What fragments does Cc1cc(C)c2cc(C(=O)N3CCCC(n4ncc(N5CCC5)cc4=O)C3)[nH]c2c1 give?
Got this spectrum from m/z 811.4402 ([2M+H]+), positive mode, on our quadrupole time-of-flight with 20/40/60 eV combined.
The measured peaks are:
MAJOR: 235.1560 406.2243
MODERATE: 172.0765 261.1354
MINOR: 255.1501
